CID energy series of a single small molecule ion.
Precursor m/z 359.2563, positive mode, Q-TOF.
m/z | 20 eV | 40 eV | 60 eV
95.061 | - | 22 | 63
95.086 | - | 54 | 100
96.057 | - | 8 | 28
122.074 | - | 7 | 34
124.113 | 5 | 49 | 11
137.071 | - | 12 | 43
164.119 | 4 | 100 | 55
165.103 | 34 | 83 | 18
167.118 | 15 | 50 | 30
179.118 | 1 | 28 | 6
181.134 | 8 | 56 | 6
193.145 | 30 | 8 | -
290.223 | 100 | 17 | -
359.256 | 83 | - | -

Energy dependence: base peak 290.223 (C17H28N3O+) at low CE -> 95.086 (C7H11+) at high CE.
How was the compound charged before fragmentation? [M+H]+
Which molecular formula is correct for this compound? C19H30N6O
Output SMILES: Cn1nccc1C1OCCCC1CNC(c1nnc[nH]1)C1CCCCC1
